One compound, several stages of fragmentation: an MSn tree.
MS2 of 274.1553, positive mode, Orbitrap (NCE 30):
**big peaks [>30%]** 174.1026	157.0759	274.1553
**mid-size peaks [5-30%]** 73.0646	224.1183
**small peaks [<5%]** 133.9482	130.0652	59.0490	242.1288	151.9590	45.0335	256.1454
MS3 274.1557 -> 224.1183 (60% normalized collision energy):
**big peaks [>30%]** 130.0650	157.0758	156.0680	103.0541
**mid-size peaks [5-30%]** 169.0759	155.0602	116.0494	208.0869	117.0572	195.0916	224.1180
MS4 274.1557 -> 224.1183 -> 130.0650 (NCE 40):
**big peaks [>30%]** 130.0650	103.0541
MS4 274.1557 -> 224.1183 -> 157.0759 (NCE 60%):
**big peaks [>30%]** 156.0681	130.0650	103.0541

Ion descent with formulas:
C15H20N3O2+ -(CH6O2)-> C14H14N3+ -(C5H6N2)-> C9H8N+
C15H20N3O2+ -(CH6O2)-> C14H14N3+ -(C4H5N)-> C10H9N2+
Which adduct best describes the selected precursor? [M+H]+. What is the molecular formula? C15H19N3O2. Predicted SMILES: COCC(C)C(=O)NCc1ccccc1-n1ccnc1.
